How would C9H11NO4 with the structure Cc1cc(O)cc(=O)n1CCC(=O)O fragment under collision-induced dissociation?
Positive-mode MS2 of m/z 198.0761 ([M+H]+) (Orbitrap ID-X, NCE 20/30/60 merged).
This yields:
53.038,2
55.018,24 (C3H3O+)
68.013,13
73.028,8 (C3H5O2+)
108.044,3 (C6H6NO+)
126.055,100 (C6H8NO2+)
180.066,30 (C9H10NO3+)
198.076,19 (C9H12NO4+)
